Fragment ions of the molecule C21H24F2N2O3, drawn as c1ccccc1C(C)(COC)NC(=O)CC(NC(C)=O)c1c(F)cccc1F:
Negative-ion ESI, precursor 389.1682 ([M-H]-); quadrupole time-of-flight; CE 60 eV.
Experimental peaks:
{93.0138, 0.08} [C6H2F-]
{93.0156, 0.17}
{95.0314, 0.09}
{113.0204, 0.14} [C6H3F2-]
{117.0192, 0.10}
{117.0356, 0.15}
{131.0379, 0.08}
{137.0412, 0.91}
{160.0411, 0.16}
{160.0569, 1.00} [C10H7FN-]
{161.0406, 0.09} [C10H6FO-]
{162.0356, 0.17} [C9H5FNO-]
Collision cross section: 193.2
